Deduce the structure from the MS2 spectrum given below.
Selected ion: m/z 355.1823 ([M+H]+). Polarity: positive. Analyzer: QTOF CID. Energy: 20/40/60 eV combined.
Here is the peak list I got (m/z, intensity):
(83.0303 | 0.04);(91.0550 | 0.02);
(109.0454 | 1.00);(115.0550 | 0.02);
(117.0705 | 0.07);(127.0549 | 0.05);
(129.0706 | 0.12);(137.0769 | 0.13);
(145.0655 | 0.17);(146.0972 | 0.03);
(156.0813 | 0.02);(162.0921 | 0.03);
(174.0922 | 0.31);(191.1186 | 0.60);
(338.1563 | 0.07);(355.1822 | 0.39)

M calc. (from [M+H]+): 355.1823 - 1.0073 = 354.1750 Da
Entry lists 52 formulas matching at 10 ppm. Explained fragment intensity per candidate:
C18H24F2N2O3 -1.3 ppm, 100%
C21H23FN2O2 +1.9 ppm, 100%
C16H24ClFN6 +4.3 ppm, 100%
Explained-intensity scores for C21H23FN2O2 and C18H24F2N2O3 are indistinguishable; the molecular formula is C21H23FN2O2 (+1.9 ppm, RDBE 11).
Breaking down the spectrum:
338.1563 C21H21FNO2+, loss of ammonia (H3N)
137.0769 C9H10F+, loss of C12H14N2O2
109.0454 C7H6F+, loss of C14H18N2O2; fluorobenzyl
Q: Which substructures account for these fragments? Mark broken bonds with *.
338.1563 *C(=O)C1CN(C(=O)C(C)Cc2cccc(F)c2)CC1c1ccccc1
137.0769 *C(C)Cc1cccc(F)c1
109.0454 *Cc1cccc(F)c1
Record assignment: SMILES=CC(Cc1cccc(F)c1)C(=O)N1CC(C(N)=O)C(c2ccccc2)C1; formula=C21H23FN2O2
